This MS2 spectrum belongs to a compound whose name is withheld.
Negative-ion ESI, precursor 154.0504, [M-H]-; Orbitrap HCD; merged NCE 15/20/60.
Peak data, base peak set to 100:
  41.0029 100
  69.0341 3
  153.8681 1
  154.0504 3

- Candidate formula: C7H9NO3
- Elucidated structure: CC(C)c1cc(C(=O)O)on1
